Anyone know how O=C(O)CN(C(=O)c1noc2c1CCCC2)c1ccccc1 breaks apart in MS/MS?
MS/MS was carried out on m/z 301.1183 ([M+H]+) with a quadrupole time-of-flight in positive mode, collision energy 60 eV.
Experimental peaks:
65.0385:6 67.0549:14 77.0389:100 78.0342:13 79.0545:29 80.0131:20 93.0575:12 94.0654:11 104.0496:17 106.0653:54 132.0448:24 150.0555:45
